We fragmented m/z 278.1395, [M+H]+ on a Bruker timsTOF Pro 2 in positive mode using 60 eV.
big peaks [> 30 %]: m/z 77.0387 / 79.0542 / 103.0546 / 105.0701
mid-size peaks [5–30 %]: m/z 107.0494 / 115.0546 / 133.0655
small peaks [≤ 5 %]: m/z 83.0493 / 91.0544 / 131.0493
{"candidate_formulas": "C8H19N7O2S (+0.5 ppm), C12H20FNO5 (-1.2 ppm), C15H19NO4 (+2.9 ppm), C13H21F2NOS (+3.7 ppm), C15H20ClN3 (-8.5 ppm); 16 CHNOPSFCl formulas within 10 ppm", "formula": "C15H19NO4", "fragments": "133.0655 C9H9O+; 105.0701 C8H9+; 103.0546 C8H7+; 79.0542 C6H7+; 77.0387 C6H5+", "name": "5-[(3,4-dihydro-2H-1-benzopyran-3-yl)carbamoyl]pentanoic acid", "smiles": "O=C(O)CCCCC(=O)NC1COc2ccccc2C1"}
